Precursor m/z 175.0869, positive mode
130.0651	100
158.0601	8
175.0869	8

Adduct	[M+H]+
Candidate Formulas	C10H10N2O (+1.8 ppm), C7H11FN2O2 (-4.8 ppm)
Formula	C10H10N2O
Fragments	158.0601 C10H8NO+, 130.0651 C9H8N+
Neutral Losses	H3N (ammonia) to 158.0601; CH3NO (formamide (or NH3 + CO)) to 130.0651
Diagnostic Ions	130.0651 = indolylmethyl (quinolinium)
Class	Indoles and derivatives / Indoles
Np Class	Alkaloids / Tryptophan alkaloids / Simple indole alkaloids
Smiles	NC(=O)Cc1c[nH]c2ccccc12
Name	indole-3-acetamide
Reported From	Pseudomonas savastanoi, Arabidopsis thaliana
Instrument	Orbitrap ID-X
Collision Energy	15% (normalized)
